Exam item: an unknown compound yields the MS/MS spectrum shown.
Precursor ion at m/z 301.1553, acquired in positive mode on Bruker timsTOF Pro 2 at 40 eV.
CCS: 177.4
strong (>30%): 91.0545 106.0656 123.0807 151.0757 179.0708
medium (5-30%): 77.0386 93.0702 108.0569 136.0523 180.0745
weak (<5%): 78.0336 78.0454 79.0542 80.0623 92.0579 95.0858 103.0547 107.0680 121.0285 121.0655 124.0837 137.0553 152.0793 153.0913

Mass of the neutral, [M+H]+ basis: 301.1553 - 1.0073 = 300.1480 Da
Entry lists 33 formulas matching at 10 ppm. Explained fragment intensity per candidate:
C14H21FN2O4 -1.7 ppm, 95%
C17H20N2O3 +2.1 ppm, 94%
C12H21ClN6O +5.0 ppm, 94%
C11H21N6O2P +5.5 ppm, 96%
C14H24N2O3S -9.1 ppm, 94%
Candidate C17H20N2O3 preferred (+2.1 ppm, RDBE 9); candidates such as C11H21N6O2P achieve the same coverage only with more heteroatom kinds.
Fragment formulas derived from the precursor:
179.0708 C10H11O3+, loss of C7H10N2
151.0757 C9H11O2+, loss of C8H10N2O
123.0807 C8H11O+, loss of C9H10N2O2
106.0656 C7H8N+, loss of C10H13NO3
91.0545 C7H7+, loss of C10H14N2O3
The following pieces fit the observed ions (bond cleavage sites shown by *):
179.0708 *C(=O)c1cc(OC)c(C)c(OC)c1
151.0757 *c1cc(OC)c(C)c(OC)c1
106.0656 *CCc1ccccn1
Assigned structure COc1cc(C(=O)NCCc2ccccn2)cc(OC)c1C; molecular formula C17H20N2O3.
